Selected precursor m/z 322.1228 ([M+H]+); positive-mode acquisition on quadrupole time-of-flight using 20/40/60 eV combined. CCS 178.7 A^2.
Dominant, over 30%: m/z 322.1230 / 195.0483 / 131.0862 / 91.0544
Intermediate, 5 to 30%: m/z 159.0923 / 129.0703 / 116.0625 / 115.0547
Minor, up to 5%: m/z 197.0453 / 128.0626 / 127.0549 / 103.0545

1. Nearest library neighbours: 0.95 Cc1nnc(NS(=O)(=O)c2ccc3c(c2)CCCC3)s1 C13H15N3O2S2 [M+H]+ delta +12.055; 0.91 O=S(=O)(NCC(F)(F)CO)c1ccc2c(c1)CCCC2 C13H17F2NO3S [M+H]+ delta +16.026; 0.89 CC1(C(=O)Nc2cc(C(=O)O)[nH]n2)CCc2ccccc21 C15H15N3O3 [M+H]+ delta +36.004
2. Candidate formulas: C10H14F3N7O2 (-1.8 ppm), C15H19N3O3S (+2.5 ppm), C12H17F2N3O5 (+5.9 ppm), C14H22Cl2FN3 (-6.1 ppm); 52 CHNOPSFCl formulas within 10 ppm
3. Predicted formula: C15H19N3O3S
4. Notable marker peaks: 91.0544 = benzyl/tropylium
5. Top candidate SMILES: CC(C)c1nnc(NS(=O)(=O)c2ccc3c(c2)CCCC3)o1
6. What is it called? N-[5-(propan-2-yl)-1,3,4-oxadiazol-2-yl]-5,6,7,8-tetrahydronaphthalene-2-sulfonamide
